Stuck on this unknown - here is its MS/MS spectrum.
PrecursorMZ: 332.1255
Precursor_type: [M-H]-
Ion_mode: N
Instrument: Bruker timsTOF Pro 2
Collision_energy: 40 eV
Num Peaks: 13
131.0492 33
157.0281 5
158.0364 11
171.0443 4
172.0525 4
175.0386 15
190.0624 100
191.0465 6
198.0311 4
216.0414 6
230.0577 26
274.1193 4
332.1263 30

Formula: C16H19N3O5
Smiles: COC(=O)c1cnn2ccc(NC(=O)COCC3CCCO3)cc12
